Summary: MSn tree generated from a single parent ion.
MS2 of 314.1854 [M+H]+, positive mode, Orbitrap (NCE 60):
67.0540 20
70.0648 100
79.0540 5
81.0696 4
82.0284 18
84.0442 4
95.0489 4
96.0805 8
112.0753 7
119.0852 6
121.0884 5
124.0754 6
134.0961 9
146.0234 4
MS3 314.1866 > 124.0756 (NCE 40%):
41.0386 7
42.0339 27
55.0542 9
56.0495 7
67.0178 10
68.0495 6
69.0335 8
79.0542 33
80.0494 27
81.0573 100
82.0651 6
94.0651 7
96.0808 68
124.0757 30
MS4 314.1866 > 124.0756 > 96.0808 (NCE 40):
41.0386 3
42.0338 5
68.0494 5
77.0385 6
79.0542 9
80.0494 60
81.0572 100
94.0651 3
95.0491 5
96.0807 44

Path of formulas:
C18H24N3O2+ -(C11H14N2O)-> C7H10NO+ -(CO)-> C6H10N+
Q: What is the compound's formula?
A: C18H23N3O2
Q: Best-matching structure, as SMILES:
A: Cc1cc(C)c(NC(=O)N2CCCC2c2cc(C)no2)c(C)c1
